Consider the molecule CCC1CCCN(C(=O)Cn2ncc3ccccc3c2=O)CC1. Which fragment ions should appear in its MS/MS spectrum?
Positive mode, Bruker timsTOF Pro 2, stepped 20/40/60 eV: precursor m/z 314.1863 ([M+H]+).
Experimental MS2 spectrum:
strong (>30%): 159.0561 187.0513
medium (5-30%): 132.0450 128.1439 104.0500 314.1871
weak (<5%): 130.0312 77.0393 129.0453
CCS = 172.2
